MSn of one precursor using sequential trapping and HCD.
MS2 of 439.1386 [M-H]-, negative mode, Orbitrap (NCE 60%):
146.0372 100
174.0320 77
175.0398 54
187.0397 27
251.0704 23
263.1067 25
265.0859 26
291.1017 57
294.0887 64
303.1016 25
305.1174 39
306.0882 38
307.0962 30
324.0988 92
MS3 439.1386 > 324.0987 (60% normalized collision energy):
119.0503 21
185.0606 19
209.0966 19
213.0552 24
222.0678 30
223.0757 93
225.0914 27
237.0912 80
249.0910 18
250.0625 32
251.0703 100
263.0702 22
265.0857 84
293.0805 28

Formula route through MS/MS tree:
C24H23O8- -(C5H7O3)-> C19H16O5-
Which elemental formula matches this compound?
C24H24O8
Compound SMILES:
CC=C(C)c1cc(OC)c(C)c2c1Oc1c(CO)c(O)cc(C(C)=CC(=O)O)c1C(=O)O2
Give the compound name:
Auranticin A
